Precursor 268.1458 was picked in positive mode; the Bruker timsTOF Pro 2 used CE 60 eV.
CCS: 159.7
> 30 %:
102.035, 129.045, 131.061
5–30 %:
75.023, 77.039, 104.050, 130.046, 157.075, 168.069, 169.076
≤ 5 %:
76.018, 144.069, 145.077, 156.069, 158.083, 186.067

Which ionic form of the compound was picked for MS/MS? [M+H]+
State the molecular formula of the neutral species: C16H17N3O
Resolved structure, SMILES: O=C(c1cnc2ccccc2n1)N(CC1CC1)C1CC1
